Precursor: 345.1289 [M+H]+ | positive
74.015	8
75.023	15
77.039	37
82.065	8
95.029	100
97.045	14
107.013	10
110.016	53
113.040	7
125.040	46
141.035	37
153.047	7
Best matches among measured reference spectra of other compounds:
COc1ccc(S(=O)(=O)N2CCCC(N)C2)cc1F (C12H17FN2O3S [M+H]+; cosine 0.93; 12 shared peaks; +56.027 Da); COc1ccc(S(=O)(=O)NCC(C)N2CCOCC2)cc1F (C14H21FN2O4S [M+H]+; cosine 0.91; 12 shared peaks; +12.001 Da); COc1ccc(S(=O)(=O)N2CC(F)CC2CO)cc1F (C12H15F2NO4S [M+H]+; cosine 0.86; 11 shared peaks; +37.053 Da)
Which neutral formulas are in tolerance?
C20H18F2O3 (-2.3 ppm), C15H21FN2O4S (+3.0 ppm), C9H22FN6O3PS (+6.0 ppm), C14H24F3O2PS (+8.6 ppm), C11H14F6N6 (+9.3 ppm); 82 CHNOPSFCl formulas within 10 ppm
Predicted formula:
C15H21FN2O4S
Determine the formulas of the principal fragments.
125.040 C7H6FO+, 110.016 C6H3FO+, 95.029 C6H4F+, 77.039 C6H5+, 75.023 C6H3+
Write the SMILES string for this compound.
O=S(=O)(c1ccc(OC)c(F)c1)N1CCCC(CC(N)=O)CC1
Name:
2-[1-(3-fluoro-4-methoxybenzenesulfonyl)azepan-4-yl]acetamide
Which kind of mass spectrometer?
Bruker timsTOF Pro 2
CE:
60 eV
Collision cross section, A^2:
174.7
